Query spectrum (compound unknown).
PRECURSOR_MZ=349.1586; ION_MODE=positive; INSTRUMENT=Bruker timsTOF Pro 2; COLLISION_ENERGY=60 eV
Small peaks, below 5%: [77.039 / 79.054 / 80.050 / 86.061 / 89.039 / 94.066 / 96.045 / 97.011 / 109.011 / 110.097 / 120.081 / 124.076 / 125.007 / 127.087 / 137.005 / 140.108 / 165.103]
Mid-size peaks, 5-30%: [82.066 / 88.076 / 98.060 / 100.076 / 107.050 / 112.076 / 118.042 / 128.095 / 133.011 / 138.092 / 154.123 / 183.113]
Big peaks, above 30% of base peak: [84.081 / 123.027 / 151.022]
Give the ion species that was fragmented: [M+H]+. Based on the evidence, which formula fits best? C18H24N2O3S. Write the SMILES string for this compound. CC1CN(C(=O)C2CSc3ccccc3O2)CC1N1CCOCC1.
